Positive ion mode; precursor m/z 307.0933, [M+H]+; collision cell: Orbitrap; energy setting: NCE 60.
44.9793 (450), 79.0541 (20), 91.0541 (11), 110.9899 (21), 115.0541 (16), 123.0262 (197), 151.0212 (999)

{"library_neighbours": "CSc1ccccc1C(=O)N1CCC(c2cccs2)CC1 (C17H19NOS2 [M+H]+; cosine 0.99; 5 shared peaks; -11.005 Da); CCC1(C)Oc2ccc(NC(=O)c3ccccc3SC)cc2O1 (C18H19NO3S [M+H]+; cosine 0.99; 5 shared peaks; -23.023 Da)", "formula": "C15H18N2OS2", "groups": "amide; thioether; benzene ring; thiazole", "smiles": "CSc1ccccc1C(=O)Nc1nc(C(C)(C)C)cs1"}
